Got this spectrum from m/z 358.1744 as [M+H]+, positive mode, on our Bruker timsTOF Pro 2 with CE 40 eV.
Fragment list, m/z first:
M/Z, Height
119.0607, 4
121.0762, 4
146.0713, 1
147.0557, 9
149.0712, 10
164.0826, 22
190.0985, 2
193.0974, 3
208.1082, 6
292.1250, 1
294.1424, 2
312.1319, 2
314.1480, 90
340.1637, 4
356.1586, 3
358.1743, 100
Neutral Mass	357.1664
Precursor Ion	C17H23F3N3O2+
Fragments	314.1480 C15H19F3N3O+, 149.0712 C8H9N2O+, 147.0557 C8H7N2O+
Formula	C17H22F3N3O2
Smiles	O=C(NC1CCCCC1C(F)(F)F)c1ccc(N2CCOCC2)nc1
Name	6-(morpholin-4-yl)-N-[2-(trifluoromethyl)cyclohexyl]pyridine-3-carboxamide
